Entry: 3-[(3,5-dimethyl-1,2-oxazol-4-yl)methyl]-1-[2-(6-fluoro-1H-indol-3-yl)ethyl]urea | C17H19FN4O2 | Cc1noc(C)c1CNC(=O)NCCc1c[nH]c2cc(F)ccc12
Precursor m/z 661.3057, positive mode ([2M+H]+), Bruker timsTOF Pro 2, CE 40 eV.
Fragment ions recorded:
98.060: 100%
110.061: 34%
150.071: 7%
162.072: 80%
191.097: 36%
205.077: 75%
314.130: 7%
Collision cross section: 241.2
